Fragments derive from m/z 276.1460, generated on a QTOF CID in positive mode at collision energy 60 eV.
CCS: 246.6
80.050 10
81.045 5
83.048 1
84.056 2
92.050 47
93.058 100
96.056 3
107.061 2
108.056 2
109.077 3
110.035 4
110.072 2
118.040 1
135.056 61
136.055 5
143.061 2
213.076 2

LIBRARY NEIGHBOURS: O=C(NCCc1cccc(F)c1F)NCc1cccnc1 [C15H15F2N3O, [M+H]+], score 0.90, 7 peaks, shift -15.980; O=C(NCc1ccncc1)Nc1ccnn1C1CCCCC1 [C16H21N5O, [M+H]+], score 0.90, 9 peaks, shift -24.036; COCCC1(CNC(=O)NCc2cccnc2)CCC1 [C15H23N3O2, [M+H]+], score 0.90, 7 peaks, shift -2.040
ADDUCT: [M+H]+
FORMULA: C13H17N5O2
RDBE: 8
SMILES: COCCn1ccc(NC(=O)NCc2cccnc2)n1
NAME: 3-[1-(2-methoxyethyl)-1H-pyrazol-3-yl]-1-[(pyridin-3-yl)methyl]urea
